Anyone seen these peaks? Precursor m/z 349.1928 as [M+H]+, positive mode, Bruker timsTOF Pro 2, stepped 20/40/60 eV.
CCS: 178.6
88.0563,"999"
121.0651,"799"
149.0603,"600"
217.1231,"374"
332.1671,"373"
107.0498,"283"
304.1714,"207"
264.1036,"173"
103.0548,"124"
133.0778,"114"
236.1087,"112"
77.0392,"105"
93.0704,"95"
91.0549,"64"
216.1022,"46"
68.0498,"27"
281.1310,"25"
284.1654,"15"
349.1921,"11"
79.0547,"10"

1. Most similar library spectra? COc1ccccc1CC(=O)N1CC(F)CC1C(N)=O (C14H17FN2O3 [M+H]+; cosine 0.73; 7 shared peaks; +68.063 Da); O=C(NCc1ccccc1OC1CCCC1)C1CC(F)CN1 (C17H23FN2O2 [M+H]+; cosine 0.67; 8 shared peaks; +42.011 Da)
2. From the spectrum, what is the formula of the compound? C19H25FN2O3
3. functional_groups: amide, benzene ring, pyrrolidine
4. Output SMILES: C1(Oc2cccc(CCC(=O)N3CC(F)CC3C(N)=O)c2)CCCC1
